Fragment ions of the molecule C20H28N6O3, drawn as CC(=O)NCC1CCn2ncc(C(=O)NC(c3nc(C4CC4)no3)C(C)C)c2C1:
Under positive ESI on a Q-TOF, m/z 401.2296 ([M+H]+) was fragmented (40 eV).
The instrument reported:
m/z | I(rel) [%]
161.072 | 16
173.072 | 3
179.082 | 4
202.098 | 77
220.109 | 100
